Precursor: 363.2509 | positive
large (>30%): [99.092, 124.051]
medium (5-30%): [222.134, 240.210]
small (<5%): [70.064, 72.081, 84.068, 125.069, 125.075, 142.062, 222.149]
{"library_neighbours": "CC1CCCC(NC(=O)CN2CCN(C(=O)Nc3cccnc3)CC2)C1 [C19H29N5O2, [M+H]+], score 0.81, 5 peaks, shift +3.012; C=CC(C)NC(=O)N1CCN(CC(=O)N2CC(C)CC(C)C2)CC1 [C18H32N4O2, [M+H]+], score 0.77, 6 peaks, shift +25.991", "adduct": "[M+H]+", "candidate_formulas": "C18H30N6O2 (+1.7 ppm), C13H31ClN10 (+4.0 ppm), C23H32F2O (+4.1 ppm), C15H31F5N4 (-9.0 ppm); 24 CHNOPSFCl formulas within 10 ppm", "formula": "C18H30N6O2", "fragments": "222.134 C10H16N5O+, 124.051 C5H6N3O+, 99.092 C5H11N2+", "smiles": "CC1CC(C)CN(C(=O)CN2CCN(C(=O)Nc3ccnn3C)CC2)C1", "instrument": "Bruker timsTOF Pro 2", "collision_energy": "40 eV", "ccs": "197.7"}
